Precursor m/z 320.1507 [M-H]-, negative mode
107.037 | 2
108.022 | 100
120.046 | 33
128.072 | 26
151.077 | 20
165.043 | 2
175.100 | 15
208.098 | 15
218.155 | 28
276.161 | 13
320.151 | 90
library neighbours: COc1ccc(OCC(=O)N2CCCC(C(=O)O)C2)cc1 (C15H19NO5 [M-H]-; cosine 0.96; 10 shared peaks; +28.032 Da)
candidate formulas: C17H23NO5 (+1.1 ppm), C15H25F2NO2S (+1.8 ppm), C13H19N7O3 (+9.5 ppm), C10H23F4N5S (-9.5 ppm); 27 CHNOPSFCl formulas within 10 ppm
formula: C17H23NO5
fragments: 276.161 C16H22NO3-, 218.155 C14H20NO-, 208.098 C11H14NO3-, 175.100 C11H13NO-, 151.077 C9H11O2-, 128.072 C6H10NO2-, 120.046 C7H6NO-, 108.022 C6H4O2-
neutral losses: CO2 (carbon dioxide) to 276.161
smiles: CCCOc1ccc(OCC(=O)N2CCCC(C(=O)O)C2)cc1
instrument: Bruker timsTOF Pro 2
collision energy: 20/40/60 eV combined
ccs: 185.2
